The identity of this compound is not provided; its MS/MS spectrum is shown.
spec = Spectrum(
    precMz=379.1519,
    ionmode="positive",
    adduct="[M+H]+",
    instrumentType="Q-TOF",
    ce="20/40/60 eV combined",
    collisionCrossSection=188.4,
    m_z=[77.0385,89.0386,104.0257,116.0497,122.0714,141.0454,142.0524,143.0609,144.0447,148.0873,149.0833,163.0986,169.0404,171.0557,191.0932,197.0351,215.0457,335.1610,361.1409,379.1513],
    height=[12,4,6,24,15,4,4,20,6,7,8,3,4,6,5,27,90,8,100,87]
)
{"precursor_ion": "C19H19N6O3+", "formula": "C19H18N6O3", "smiles": "O=C(O)c1cc(C(=O)N2CCN(c3ncccn3)CC2)n(-c2ccccc2)n1"}
